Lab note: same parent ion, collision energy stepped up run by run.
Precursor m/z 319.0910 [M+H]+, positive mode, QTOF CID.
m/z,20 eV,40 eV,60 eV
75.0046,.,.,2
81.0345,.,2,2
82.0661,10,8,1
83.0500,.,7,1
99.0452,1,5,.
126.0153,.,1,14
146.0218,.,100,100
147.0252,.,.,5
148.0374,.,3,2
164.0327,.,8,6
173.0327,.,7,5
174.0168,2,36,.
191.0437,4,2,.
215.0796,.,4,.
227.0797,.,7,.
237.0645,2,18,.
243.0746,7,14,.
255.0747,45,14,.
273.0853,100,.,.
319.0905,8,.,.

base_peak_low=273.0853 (C12H12F3N2O2+); base_peak_high=146.0218 (C6H3F3N+)
Which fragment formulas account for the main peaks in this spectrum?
273.0853 C12H12F3N2O2+, 255.0747 C12H10F3N2O+, 243.0746 C11H10F3N2O+, 237.0645 C12H8F3N2+, 174.0168 C7H3F3NO+, 146.0218 C6H3F3N+, 126.0153 C6H2F2N+
Elemental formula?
C13H13F3N2O4
Can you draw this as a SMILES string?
O=C(NC1(C(=O)O)CCOCC1)c1ccc(C(F)(F)F)cn1
